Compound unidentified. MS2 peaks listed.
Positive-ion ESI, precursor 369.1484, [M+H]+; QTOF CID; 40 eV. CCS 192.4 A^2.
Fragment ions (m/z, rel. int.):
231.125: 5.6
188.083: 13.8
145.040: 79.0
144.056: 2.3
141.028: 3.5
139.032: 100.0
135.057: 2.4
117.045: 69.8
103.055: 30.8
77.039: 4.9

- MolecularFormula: C20H21ClN4O
- 2D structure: CC(c1ccc(Cl)cc1)N1CCN(C(=O)c2ccc3cc[nH]c3n2)CC1
